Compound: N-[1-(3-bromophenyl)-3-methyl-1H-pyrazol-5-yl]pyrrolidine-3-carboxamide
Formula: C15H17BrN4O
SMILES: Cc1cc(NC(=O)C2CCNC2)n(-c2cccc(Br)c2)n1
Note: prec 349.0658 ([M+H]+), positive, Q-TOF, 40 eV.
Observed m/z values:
(70.066 11.5)[C4H8N+] (98.060 15.9)[C5H8NO+] (132.069 19.7) (156.069 3.0)[C10H8N2+] (173.095 4.4) (183.976 3.4) (184.088 12.6)[C11H10N3+] (210.987 3.4) (252.014 100.0)[C10H11BrN3+] (264.014 22.6)[C11H11BrN3+] (277.992 4.0)[C11H9BrN3O+] (320.040 6.9)[C14H15BrN3O+]
